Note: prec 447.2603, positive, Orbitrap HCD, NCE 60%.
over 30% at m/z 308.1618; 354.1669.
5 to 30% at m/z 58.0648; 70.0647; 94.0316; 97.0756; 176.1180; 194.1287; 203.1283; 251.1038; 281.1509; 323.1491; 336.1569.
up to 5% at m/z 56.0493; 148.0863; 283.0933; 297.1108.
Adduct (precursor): [M+H]+. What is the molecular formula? C24H30N8O. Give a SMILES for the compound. CN1CCN(c2ccc(Nc3ncc4cc5n(c4n3)C3(CCCCC3)CNC5=O)nc2)CC1. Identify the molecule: Trilaciclib.
